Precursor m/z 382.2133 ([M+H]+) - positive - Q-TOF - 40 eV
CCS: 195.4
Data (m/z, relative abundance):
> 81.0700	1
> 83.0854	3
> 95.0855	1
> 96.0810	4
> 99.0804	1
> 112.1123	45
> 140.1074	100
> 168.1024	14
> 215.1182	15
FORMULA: C22H27N3O3
NAME: N-[2-(2,3-dimethylphenoxy)pyridin-3-yl]-2-(2-oxoazocan-1-yl)acetamide
SMILES: c1ccc(C)c(C)c1Oc1ncccc1NC(=O)CN1CCCCCCC1=O
